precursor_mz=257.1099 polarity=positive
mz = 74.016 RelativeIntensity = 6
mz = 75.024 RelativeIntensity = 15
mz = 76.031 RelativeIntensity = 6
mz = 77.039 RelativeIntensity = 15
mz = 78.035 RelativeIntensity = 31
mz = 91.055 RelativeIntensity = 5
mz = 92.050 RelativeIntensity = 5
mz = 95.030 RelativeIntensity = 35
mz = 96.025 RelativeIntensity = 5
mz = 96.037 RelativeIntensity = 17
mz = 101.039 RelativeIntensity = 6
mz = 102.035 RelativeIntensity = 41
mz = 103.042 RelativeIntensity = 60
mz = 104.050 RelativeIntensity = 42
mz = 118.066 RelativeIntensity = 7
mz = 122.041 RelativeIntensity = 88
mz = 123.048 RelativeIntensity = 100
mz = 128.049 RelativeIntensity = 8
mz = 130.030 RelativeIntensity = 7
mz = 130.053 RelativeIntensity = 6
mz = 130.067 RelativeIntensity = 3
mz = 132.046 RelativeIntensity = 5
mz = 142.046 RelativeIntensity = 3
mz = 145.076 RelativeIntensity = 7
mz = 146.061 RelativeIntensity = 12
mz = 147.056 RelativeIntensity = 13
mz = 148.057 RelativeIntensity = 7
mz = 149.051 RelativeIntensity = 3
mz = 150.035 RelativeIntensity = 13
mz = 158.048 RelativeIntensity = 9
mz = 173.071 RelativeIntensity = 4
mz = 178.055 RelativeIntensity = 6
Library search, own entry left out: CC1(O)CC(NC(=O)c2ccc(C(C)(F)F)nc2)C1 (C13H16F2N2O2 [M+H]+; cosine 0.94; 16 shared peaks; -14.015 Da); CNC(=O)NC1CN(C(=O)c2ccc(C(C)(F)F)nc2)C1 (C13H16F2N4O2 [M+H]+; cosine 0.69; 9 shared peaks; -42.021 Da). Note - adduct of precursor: [M+H]+. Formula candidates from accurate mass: C13H18FO2P (-0.9 ppm), C12H14F2N2O2 (+1.1 ppm), C7H15ClF2N6 (+4.5 ppm), C11H19ClF2O2 (-6.0 ppm), C7H17FN4O3S (+8.1 ppm); 16 CHNOPSFCl formulas within 10 ppm. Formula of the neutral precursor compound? C12H14F2N2O2. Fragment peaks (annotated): 123.048 C7H6FN+; 122.041 C7H5FN+; 103.042 C7H5N+. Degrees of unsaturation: 6. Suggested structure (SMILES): CC(F)(F)c1ccc(C(=O)NC2CC(O)C2)cn1. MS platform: Bruker timsTOF Pro 2. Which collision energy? 60 eV. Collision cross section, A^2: 159.4.
